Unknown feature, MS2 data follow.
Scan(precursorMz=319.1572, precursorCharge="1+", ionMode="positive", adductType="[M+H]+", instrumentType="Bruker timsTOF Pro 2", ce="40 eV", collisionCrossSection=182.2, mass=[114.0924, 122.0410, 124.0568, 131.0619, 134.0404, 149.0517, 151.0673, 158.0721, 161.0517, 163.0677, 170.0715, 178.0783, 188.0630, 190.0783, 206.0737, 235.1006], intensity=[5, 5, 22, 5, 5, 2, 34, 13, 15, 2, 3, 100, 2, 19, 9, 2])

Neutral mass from [M+H]+: 319.1572 - 1.0073 = 318.1499 Da.
Against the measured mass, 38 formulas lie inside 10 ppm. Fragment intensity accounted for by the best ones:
C16H19FN4O2 +2.3 ppm, 100%
C9H16F2N10O +7.1 ppm, 89%
C11H22N6O3S +7.9 ppm, 81%
Going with C16H19FN4O2 here - most fragments fit it, +2.3 ppm off, RDBE 9.
Proposed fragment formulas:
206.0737 C10H9FN3O+, loss of C6H11NO
190.0783 C10H9FN3+, loss of C6H11NO2
178.0783 C9H9FN3+, loss of C7H11NO2
161.0517 C9H6FN2+, loss of C7H14N2O2
114.0924 C6H12NO+, loss of C10H8FN3O
Result: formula C16H19FN4O2, SMILES O=C(NCC(=O)Nc1cnn(-c2ccccc2F)c1)C(C)(C)C
